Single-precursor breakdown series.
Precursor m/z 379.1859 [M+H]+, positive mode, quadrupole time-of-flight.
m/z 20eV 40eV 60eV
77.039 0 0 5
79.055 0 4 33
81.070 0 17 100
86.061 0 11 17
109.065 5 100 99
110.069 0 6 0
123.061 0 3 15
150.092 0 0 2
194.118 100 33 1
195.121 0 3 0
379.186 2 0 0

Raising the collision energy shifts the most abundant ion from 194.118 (C11H16NO2+) to 81.070 (C6H9+).
Interpreted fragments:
194.118 C11H16NO2+; 123.061 C8H8F+; 109.065 C7H9O+; 86.061 C4H8NO+; 81.070 C6H9+; 79.055 C6H7+
Which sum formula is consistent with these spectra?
C20H27FN2O2S
Structure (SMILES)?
CSCc1cc(F)ccc1CNC(=O)C1CCCCC1N1CCCC1=O
